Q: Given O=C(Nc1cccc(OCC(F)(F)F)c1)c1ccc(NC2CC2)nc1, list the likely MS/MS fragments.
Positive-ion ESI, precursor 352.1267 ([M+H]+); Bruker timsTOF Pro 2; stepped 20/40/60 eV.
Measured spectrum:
121.040 / 9, 133.076 / 11, 134.084 / 8, 161.071 / 36, 241.121 / 10, 254.093 / 7, 352.128 / 100
CCS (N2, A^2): 180.0
